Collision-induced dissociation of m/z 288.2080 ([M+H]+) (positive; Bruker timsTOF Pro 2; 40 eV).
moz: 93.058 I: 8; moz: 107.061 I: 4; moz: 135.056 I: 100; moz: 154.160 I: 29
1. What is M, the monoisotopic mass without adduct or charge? 287.1998
2. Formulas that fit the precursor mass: C14H26FN3O2 (-0.6 ppm), C15H30NO2P (-2.4 ppm), C17H25N3O (+3.3 ppm); 8 CHNOPSFCl formulas within 10 ppm
3. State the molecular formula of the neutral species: C17H25N3O
4. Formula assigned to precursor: C17H26N3O+
5. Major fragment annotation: 154.160 C10H20N+; 135.056 C7H7N2O+; 107.061 C6H7N2+; 93.058 C6H7N+
6. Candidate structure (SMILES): O=C(NCc1ccncc1)N1CCC2(CCCCC2)CC1
